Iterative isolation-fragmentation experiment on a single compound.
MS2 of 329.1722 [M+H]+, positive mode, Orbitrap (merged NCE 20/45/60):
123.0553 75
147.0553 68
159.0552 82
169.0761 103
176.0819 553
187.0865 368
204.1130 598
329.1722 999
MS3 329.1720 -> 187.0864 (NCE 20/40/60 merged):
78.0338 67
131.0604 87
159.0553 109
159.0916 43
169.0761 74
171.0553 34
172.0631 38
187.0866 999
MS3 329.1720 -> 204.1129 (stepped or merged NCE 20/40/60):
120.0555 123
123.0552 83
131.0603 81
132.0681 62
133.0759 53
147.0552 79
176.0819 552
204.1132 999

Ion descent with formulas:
C16H21N6O2+ -(C5H10N4O)-> C11H11N2O+
C16H21N6O2+ -(C5H7N3O)-> C11H14N3O+
Question: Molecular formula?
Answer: C16H20N6O2
Question: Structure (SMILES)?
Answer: CNC(=O)c1ccn(C2CCCN(c3ccncc3C(N)=O)C2)n1
